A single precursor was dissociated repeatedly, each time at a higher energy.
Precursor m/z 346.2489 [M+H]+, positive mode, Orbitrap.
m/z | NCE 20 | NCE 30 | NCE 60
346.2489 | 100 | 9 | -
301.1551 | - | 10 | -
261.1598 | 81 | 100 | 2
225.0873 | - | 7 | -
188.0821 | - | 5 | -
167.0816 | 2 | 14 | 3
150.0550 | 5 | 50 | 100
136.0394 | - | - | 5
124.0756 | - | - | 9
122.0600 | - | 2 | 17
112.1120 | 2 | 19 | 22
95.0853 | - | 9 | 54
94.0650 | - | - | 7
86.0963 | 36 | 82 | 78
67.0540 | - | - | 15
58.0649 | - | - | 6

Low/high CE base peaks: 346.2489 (C20H32N3O2+) / 150.0550 (C8H8NO2+).
Question: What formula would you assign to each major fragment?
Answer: 261.1598 C15H21N2O2+; 167.0816 C8H11N2O2+; 150.0550 C8H8NO2+; 122.0600 C7H8NO+; 112.1120 C7H14N+; 95.0853 C7H11+; 86.0963 C5H12N+; 67.0540 C5H7+
Question: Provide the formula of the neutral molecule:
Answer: C20H31N3O2
Question: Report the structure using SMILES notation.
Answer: c1cc(OC)cnc1CC(=O)NCC1(N2CCCCC2)CCCCC1
